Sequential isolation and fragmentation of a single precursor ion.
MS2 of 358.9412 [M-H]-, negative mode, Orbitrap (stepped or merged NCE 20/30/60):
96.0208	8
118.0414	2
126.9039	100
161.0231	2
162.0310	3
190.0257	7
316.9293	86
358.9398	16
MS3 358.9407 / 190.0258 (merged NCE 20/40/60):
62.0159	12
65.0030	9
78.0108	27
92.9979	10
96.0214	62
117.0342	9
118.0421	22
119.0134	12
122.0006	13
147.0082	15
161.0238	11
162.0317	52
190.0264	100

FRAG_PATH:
C12H8IO5-, minus C2H2IO gives C10H6O4-
1. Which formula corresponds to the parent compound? C12H9IO5
2. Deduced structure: CC(=O)Oc1cc(O)c(I)c2oc(C)cc(=O)c12
